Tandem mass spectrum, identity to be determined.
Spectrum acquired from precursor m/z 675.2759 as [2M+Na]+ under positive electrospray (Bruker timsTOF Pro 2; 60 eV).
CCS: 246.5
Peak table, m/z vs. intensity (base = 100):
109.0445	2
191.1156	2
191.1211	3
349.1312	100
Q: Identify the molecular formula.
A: C19H19FN2O2
Q: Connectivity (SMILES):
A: CC1CC(=O)N(C)c2ccccc2N1C(=O)Cc1ccccc1F
